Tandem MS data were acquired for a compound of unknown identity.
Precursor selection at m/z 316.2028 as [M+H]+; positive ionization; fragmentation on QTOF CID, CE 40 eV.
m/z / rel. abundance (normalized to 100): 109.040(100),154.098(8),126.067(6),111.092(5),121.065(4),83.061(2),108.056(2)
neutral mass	315.1947
precursor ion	C18H26N3O2+
fragments	154.098 C7H12N3O+, 126.067 C5H8N3O+, 121.065 C8H9O+, 111.092 C6H11N2+, 109.040 C5H5N2O+
formula	C18H25N3O2
rdbe	8
groups	amide, methoxy, benzene ring, pyrazole
smiles	CCn1nc(C)cc1C(=O)NC(C)(C)Cc1ccccc1OC
